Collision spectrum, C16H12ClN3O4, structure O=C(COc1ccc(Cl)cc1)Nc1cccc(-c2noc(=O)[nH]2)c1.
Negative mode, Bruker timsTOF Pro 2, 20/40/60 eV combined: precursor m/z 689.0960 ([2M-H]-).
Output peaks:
Large (above 30% of base peak): m/z 344.0451 [C16H11ClN3O4-]
Medium (5-30%): m/z 172.0528; 242.0491; 301.0392
Small (below 5%): m/z 126.9968 [C6H4ClO-]
